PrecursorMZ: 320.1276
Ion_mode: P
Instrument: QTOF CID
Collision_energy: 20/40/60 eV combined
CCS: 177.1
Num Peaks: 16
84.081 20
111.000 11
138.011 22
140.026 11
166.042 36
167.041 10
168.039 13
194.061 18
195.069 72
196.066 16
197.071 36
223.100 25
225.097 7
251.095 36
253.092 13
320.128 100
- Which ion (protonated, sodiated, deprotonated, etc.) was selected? [M+H]+
- Neutral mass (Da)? 319.1200
- Elemental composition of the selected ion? C15H19ClN5O+
- Peak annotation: 251.095 C13H16ClN2O+; 223.100 C12H16ClN2+; 197.071 C12H9N2O+; 195.069 C10H12ClN2+; 166.042 C9H9ClN+; 140.026 C7H7ClN+; 138.011 C7H5ClN+; 84.081 C5H10N+
- What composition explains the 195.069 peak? C10H12ClN2+
- Name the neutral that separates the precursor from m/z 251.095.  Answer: C2H3N3
- Elemental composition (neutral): C15H18ClN5O
- Note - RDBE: 9
- Which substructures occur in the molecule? amide, aniline nitrogen, benzene ring, piperazine, aryl chloride
- Molecular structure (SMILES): CC(C(=O)N1CCN(c2cccc(Cl)c2)CC1)n1cncn1
